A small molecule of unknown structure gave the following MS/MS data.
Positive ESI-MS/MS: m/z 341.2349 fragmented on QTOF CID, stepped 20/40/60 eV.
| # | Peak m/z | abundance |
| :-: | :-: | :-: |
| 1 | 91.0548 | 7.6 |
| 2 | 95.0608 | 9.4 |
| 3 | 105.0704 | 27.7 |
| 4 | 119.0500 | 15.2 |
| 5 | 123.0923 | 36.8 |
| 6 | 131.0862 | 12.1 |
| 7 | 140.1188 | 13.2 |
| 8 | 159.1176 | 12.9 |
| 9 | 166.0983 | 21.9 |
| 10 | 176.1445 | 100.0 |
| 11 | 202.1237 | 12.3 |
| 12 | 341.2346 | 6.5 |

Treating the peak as [M+H]+ leaves a neutral of 341.2349 - 1.0073 = 340.2276 Da.
Accurate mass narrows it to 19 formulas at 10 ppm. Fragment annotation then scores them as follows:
C17H29FN4O2 +0.5 ppm, 95%
C20H28N4O +3.9 ppm, 100%
C17H32N4OS -6.1 ppm, 95%
Result: C20H28N4O explains the most MS/MS signal at +3.9 ppm, RDBE 9.
My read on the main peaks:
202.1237 C13H16NO+, loss of C7H13N3
176.1445 C12H18N+, loss of C8H11N3O
166.0983 C8H12N3O+, loss of C12H17N
159.1176 C12H15+, loss of C8H14N4O
140.1188 C7H14N3+, loss of C13H15NO
131.0862 C10H11+, loss of C10H18N4O
123.0923 C7H11N2+, loss of C13H18N2O
105.0704 C8H9+, loss of C12H20N4O
95.0608 C5H7N2+, loss of C15H22N2O
Bond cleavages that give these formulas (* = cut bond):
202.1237 *C(=O)N1CCCCC1c1ccc(C)cc1
176.1445 *N1CCCCC1c1ccc(C)cc1
166.0983 *C(=O)NC(C)Cc1cc(C)[nH]n1
159.1176 *CCCCC(*)c1ccc(C)cc1
Structure: C1CCCN(C(=O)NC(C)Cc2cc(C)[nH]n2)C1c1ccc(C)cc1 (C20H28N4O).
